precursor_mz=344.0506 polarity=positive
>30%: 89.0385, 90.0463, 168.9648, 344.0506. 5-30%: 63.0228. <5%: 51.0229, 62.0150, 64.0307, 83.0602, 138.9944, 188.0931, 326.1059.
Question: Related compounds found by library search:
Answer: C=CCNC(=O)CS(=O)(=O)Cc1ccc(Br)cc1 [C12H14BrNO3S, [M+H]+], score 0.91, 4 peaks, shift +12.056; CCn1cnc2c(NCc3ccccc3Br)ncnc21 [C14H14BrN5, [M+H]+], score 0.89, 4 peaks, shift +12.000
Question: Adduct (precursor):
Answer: [M+H]+
Question: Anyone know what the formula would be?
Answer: C15H14BrN5
Question: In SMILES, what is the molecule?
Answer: Cc1cnn(-c2cc(NCc3ccc(Br)cc3)ncn2)c1
Question: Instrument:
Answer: Orbitrap ID-X, MSn scans merged into one pseudo-MS2
Question: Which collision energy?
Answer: NCE 20/40/45/60 merged
